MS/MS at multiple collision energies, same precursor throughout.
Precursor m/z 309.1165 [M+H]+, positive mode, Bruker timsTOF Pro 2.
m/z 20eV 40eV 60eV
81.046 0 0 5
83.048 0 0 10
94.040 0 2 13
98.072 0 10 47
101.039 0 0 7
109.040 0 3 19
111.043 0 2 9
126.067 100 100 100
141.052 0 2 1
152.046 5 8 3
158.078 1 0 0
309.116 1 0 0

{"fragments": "126.067 C5H8N3O+, 98.072 C4H8N3+, 94.040 C4H4N3+", "formula": "C14H14F2N4O2", "name": "1-[2-(3,5-difluorophenyl)ethyl]-3-(4-methyl-3-oxo-3,4-dihydropyrazin-2-yl)urea", "smiles": "Cn1ccnc(NC(=O)NCCc2cc(F)cc(F)c2)c1=O"}
